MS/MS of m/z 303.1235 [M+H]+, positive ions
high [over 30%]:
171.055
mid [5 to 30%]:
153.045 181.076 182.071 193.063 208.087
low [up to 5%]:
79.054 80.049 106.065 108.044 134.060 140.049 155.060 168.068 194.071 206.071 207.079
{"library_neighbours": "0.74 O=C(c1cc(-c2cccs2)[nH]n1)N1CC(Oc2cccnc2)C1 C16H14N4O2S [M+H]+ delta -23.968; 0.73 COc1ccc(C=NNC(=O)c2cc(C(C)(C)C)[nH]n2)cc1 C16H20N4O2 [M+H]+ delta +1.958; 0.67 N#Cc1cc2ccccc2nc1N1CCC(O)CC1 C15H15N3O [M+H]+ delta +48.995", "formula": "C18H14N4O", "groups": "nitrile, benzene ring, pyridine", "smiles": "N#Cc1cc(N2CC(Oc3ccncc3)C2)nc2ccccc12", "instrument": "Orbitrap ID-X", "collision_energy": "NCE 60"}
